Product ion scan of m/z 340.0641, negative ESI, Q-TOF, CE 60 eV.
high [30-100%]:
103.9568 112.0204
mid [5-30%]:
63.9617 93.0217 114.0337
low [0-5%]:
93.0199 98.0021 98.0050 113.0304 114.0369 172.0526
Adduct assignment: [M-H]-. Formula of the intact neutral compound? C13H15F4NO3S. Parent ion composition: C13H14F4NO3S-. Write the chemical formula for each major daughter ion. 112.0204 C5H3FNO-; 103.9568 C2O3S-; 98.0050 C4HFNO-; 63.9617 O2S-. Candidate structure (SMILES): CC(c1ccc(F)cc1)S(=O)(=O)CC(=O)N(C)CC(F)(F)F. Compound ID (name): 2-[1-(4-fluorophenyl)ethanesulfonyl]-N-methyl-N-(2,2,2-trifluoroethyl)acetamide.
